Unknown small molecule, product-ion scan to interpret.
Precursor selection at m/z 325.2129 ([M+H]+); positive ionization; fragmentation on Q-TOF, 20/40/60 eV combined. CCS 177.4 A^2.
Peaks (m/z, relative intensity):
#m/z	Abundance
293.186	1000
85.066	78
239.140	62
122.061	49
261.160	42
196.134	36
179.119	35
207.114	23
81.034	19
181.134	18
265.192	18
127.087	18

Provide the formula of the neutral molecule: C17H28N2O4. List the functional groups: amide, methoxy, piperazine. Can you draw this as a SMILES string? COC(C(=O)N1CCN(C(=O)C(OC)C2CC2)C(C)C1)C1CC1.
